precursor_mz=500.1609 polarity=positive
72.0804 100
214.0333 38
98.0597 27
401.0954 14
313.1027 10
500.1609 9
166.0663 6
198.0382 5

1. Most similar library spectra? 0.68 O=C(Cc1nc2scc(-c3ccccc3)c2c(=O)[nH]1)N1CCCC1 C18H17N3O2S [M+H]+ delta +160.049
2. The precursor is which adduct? [M+H]+
3. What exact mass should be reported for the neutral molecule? 499.1553
4. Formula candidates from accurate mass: C27H25F3NO3P (+2.4 ppm), C23H25F4N3O3S (-3.3 ppm), C18H31FN3O8PS (-3.5 ppm), C22H29NO10S (+4.8 ppm); 190 CHNOPSFCl formulas within 5 ppm
5. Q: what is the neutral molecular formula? C23H25F4N3O3S
6. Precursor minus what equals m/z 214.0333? C14H17F3N2O
7. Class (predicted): Carboxylic acids and derivatives / Amino acids, peptides, and analogues
8. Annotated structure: O=C(C(Cc1cccc(C(F)(F)F)c1)NS(=O)(=O)c1cc(F)c2c(c1)CCNC2)N1CCCC1
9. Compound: PFI-2
10. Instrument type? Orbitrap ID-X
11. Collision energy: NCE 30%
